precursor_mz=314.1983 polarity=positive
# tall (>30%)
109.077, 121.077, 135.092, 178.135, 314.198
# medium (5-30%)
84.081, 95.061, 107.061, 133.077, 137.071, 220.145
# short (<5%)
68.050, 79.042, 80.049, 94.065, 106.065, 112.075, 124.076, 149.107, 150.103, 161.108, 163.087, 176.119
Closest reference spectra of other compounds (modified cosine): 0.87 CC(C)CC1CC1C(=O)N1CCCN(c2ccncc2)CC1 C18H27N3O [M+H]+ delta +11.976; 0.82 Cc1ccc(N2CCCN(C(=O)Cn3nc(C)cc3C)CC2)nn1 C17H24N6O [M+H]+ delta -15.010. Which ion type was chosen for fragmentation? [M+H]+. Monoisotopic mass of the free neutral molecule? 313.1903. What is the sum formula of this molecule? C17H23N5O. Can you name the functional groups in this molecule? amide, pyridine, pyrazole. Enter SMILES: Cc1n[nH]c(C)c1CC(=O)N1CCCN(c2ccncc2)CC1. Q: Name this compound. 2-(3,5-dimethyl-1H-pyrazol-4-yl)-1-[4-(pyridin-4-yl)-1,4-diazepan-1-yl]ethan-1-one. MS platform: Bruker timsTOF Pro 2. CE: 40 eV. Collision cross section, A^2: 166.2.
